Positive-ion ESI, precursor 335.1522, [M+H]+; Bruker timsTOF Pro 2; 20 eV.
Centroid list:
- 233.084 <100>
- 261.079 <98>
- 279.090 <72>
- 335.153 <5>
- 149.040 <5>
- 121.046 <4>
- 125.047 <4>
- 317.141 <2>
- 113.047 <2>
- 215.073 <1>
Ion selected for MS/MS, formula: C16H20FN4O3+. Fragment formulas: 279.090 C12H12FN4O3+, 261.079 C12H10FN4O2+, 233.084 C11H10FN4O+, 149.040 C9H6FO+, 121.046 C8H6F+. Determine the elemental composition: C16H19FN4O3. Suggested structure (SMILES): CC(C)(C)n1cnc(C(=O)NCC(C(=O)O)c2ccc(F)cc2)n1. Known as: 3-[(1-tert-butyl-1H-1,2,4-triazol-3-yl)formamido]-2-(4-fluorophenyl)propanoic acid.
